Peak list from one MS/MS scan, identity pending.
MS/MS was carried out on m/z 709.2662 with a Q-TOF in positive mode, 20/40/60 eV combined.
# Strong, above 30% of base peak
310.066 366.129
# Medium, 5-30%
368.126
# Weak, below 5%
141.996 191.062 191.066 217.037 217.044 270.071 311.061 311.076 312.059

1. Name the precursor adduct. [2M+Na]+
2. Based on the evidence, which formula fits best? C15H25N3O2S2
3. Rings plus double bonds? 5
4. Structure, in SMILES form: CC(NC(=O)NCCS(=O)C(C)(C)C)c1csc(C2CC2)n1
